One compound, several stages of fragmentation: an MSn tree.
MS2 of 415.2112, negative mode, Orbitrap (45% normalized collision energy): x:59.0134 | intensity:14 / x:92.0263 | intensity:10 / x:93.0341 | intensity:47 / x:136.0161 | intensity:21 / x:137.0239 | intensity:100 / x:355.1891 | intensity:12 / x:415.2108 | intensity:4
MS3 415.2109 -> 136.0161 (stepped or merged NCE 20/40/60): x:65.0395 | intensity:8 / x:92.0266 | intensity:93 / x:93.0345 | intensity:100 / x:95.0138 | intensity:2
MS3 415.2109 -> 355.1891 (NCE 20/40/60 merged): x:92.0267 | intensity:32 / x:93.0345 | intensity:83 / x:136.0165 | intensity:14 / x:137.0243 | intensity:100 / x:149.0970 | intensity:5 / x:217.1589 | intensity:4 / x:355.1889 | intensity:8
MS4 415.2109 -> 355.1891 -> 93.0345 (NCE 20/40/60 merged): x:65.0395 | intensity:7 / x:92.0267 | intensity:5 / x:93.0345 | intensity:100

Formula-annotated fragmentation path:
C24H31O6- -(C17H27O3)-> C7H4O3-
C24H31O6- -(C2H4O2)-> C22H27O4- -(C16H22O3)-> C6H5O-
Identify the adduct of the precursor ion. [M-H]-
From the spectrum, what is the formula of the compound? C24H32O6
To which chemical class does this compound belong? Sesquiterpenoids
Natural-product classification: Terpenoids; Sesquiterpenoids; Daucane sesquiterpenoids
SMILES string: CC(=O)OC1CC(O)(C(C)C)C2C(OC(=O)c3ccc(O)cc3)CC(C)=CCC12C
Which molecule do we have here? 8-Daucene-2,4,6-triol, O-(4-Hydroxybenzoyl), 2-Ac
What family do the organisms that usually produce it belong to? Apiaceae
